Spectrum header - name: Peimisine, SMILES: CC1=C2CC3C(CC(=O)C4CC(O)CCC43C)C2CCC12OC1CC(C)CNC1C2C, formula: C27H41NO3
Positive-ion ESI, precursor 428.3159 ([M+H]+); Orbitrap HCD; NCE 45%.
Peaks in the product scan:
high (>30%) | 98.0962
mid (5-30%) | 114.0912 109.1010 107.0489 84.0806 70.0649
